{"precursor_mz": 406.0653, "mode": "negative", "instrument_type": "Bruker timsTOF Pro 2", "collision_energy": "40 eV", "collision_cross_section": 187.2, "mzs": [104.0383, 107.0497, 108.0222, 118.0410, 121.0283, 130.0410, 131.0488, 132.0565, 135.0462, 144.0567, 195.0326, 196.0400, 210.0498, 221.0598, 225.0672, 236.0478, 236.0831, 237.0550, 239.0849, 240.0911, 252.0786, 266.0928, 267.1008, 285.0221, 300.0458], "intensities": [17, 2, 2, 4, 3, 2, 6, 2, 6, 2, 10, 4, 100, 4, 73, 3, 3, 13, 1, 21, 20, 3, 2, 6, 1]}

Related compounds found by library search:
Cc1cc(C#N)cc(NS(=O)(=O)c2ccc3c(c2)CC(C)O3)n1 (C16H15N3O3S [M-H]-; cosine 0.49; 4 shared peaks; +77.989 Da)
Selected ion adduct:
[M-H]-
Candidate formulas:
C16H17N5O4S2 (+0.9 ppm), C14H16F6NO4P (+1.1 ppm), C15H13N5O9 (+3.1 ppm), C15H21NO8S2 (+4.2 ppm), C9H17ClF3N9S2 (+9.0 ppm); 214 CHNOPSFCl formulas within 10 ppm
Elemental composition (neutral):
C16H17N5O4S2
Interpreted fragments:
135.0462 C8H7O2-
Structure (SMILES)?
COc1ccc(OC)c(S(=O)(=O)Nc2cccc(-n3nnnc3SC)c2)c1
